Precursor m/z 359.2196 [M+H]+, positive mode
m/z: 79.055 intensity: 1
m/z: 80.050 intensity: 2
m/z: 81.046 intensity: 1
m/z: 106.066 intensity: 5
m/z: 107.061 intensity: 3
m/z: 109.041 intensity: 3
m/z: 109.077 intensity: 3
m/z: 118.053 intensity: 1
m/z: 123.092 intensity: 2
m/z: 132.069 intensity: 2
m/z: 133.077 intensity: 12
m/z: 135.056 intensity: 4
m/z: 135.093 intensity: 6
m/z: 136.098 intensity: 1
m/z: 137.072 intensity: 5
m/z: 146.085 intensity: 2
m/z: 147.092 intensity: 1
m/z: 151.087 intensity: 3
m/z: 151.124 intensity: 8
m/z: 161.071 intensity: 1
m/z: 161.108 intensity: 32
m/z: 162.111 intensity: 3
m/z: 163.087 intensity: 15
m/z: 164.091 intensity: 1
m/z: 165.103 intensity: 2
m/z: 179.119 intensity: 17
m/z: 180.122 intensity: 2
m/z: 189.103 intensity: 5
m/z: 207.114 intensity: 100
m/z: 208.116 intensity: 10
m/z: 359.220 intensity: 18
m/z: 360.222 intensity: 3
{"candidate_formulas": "C10H28ClFN10O (+0.9 ppm), C18H26N6O2 (+1.7 ppm), C23H28F2O (+4.2 ppm); 41 CHNOPSFCl formulas within 10 ppm", "formula": "C18H26N6O2", "fragments": "207.114 C11H15N2O2+; 179.119 C10H15N2O+; 163.087 C9H11N2O+; 161.108 C10H13N2+; 151.124 C9H15N2+; 135.093 C8H11N2+; 133.077 C8H9N2+; 106.066 C7H8N+", "smiles": "c1cn(C2CCCN(C(=O)c3cn(CC)nc3C3CCOCC3)C2)nn1", "instrument": "Bruker timsTOF Pro 2", "collision_energy": "stepped 20/40/60 eV", "ccs": "180.4"}
